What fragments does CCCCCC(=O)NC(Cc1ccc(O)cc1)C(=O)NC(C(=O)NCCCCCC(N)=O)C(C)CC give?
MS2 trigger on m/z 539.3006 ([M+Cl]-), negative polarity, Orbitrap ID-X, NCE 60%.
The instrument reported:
# m/e | rel_int | assignment
119.050 | 999 | C8H7O-
299.208 | 884 | C14H27N4O3-
281.197 | 613 | C14H25N4O2-
224.176 | 544 | C12H22N3O-
114.092 | 353 | C6H12NO-
151.087 | 329 | C8H11N2O-
242.187 | 259 | C12H24N3O2-
211.096 | 201 | 
